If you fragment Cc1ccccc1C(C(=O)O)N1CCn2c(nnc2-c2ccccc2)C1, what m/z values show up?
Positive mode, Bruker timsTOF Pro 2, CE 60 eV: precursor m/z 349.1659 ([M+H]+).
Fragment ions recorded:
mzs: [77.040, 91.055, 93.071, 103.055, 104.051, 117.058, 121.066, 130.066, 144.081, 146.072, 158.072, 170.072, 172.088, 199.099, 201.114]
intensities: [10, 7, 7, 12, 57, 3, 4, 4, 4, 5, 21, 3, 100, 31, 15]
CCS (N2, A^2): 184.5
